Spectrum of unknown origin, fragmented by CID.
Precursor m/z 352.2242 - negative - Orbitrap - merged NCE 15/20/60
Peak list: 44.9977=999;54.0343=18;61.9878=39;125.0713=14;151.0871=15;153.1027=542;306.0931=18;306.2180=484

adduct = [M+HCOO]-
neutral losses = CH2O2 (formic acid from the adduct) to 306.2180
formula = C17H29N3O2
groups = amide; urea; pyrrolidine
smiles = CC(NC(=O)N1CCCC1C(=O)NC1CC1)C1CCCCC1
